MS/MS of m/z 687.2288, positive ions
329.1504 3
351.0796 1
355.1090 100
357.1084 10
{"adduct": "[2M+Na]+", "formula": "C17H20N2O3S", "instrument": "Bruker timsTOF Pro 2", "collision_energy": "40 eV", "ccs": "254.7"}
